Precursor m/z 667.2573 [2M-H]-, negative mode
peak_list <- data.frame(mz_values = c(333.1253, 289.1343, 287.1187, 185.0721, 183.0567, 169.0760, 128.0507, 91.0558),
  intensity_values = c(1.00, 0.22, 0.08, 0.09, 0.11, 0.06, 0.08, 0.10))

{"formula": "C20H18N2O3", "smiles": "c12cccc(C(=O)N(CCc3ccccc3)CC(=O)O)c1ccnc2", "name": "2-[1-(isoquinolin-5-yl)-N-(2-phenylethyl)formamido]acetic acid", "instrument": "Bruker timsTOF Pro 2", "collision_energy": "20/40/60 eV combined", "ccs": "256.8"}
